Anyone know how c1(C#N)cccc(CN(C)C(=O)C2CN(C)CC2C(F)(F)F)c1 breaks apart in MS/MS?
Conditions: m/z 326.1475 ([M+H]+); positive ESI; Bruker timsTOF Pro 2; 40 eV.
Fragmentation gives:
• 152.0691 = 999
• 180.0640 = 197
• 116.0504 = 172
• 137.0220 = 133
• 112.0565 = 56
• 150.0537 = 48
• 109.0266 = 42
• 132.0631 = 36
• 103.0363 = 26
• 160.0579 = 25
• 326.1480 = 22
• 130.0471 = 20
